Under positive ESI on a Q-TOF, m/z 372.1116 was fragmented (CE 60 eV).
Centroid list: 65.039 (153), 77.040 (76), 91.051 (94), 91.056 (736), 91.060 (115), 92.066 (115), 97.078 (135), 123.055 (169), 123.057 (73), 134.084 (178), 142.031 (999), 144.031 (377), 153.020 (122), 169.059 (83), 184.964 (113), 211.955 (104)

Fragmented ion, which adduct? [M+H]+
Molecular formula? C19H18ClN3O3
Molecular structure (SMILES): CC(=O)Nc1ccc(NC2CC(=O)N(Cc3ccccc3)C2=O)cc1Cl
